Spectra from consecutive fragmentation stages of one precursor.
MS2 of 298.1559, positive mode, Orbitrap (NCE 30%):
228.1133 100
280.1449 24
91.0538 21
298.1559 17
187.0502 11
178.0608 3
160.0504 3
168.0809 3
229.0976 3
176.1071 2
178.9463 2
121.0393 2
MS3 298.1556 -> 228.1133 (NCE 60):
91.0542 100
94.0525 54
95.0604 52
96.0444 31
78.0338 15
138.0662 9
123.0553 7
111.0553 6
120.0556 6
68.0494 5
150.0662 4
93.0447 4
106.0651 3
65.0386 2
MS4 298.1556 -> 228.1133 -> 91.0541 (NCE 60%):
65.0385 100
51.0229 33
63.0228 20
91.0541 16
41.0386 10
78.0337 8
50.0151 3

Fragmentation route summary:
C17H20N3O2+ -(C4H6O)-> C13H14N3O+ -(C6H7N3O)-> C7H7+
Adduct:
[M+H]+
Assigned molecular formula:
C17H19N3O2
Can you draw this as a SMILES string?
CC(C)C(=O)Nc1cc(C(=O)NCc2ccccc2)ccn1
